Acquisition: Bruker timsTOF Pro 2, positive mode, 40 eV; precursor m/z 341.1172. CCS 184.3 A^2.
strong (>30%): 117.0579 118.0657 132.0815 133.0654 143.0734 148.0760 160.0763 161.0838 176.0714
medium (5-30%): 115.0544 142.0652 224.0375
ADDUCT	[M+H]+
NEUTRAL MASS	340.1093
PRECURSOR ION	C15H21N2O5S+
FORMULA	C15H20N2O5S
RDBE	7
GROUPS	carboxylic acid, lactam, sulfonamide, benzene ring
SMILES	CCCN(CC(=O)O)S(=O)(=O)c1ccc2c(c1)CCCC(=O)N2
